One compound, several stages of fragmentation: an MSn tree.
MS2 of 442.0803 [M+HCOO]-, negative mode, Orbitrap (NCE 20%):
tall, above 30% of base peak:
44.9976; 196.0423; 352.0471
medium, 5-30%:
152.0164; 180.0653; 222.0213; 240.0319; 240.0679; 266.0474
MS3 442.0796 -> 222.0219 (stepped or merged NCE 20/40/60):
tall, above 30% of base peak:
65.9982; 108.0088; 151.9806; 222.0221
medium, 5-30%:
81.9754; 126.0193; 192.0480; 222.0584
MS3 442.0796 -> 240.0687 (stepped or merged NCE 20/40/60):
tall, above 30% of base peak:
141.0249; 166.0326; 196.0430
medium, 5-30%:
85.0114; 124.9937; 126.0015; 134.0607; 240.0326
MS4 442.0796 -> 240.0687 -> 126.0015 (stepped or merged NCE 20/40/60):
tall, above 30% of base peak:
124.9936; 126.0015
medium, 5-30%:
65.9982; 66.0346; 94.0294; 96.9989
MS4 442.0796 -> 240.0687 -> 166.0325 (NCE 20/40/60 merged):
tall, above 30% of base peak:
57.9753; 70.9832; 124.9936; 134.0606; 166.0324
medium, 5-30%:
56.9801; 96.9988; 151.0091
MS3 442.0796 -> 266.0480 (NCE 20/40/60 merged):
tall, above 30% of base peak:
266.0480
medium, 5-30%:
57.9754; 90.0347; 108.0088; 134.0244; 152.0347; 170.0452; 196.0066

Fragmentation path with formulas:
C18H20NO10S- -(C8H12O7)-> C10H8NO3S-
C18H20NO10S- -(C7H6O7)-> C11H14NO3S- -(C6H10O2)-> C5H4NOS-
C18H20NO10S- -(C7H6O7)-> C11H14NO3S- -(C3H6O2)-> C8H8NOS-
C18H20NO10S- -(C6H8O6)-> C12H12NO4S-
- Deduce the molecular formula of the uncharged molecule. C17H19NO8S
- Is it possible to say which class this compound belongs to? Carboxylic acids and derivatives / Amino acids, peptides, and analogues
- Proposed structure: C(=O)(OCc1oc(=O)oc1C)C1=C(C2CCCO2)SC2C(C(C)O)C(=O)N12
